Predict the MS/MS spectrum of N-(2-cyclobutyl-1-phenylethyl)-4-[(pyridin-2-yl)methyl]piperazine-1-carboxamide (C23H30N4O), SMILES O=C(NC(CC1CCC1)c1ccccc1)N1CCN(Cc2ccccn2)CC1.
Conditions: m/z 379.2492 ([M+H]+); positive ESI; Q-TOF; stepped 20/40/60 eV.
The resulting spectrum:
178.1355 ... 100 [C10H16N3+] | 135.0927 ... 9 [C8H11N2+] | 91.0550 ... 7 [C7H7+] | 99.0924 ... 6 [C5H11N2+] | 379.2505 ... 4 [C23H31N4O+] | 92.0513 ... 3 [C6H6N+]
